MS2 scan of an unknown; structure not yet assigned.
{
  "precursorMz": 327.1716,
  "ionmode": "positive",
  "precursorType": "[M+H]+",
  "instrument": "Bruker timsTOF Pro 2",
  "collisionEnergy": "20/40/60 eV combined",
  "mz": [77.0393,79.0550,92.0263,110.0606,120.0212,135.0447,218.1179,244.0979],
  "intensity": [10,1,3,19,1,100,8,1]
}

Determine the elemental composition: C19H22N2O3. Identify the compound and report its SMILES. COc1ccccc1C(=O)N1CCC(Oc2ccncc2C)CC1. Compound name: 4-{[1-(2-methoxybenzoyl)piperidin-4-yl]oxy}-3-methylpyridine.
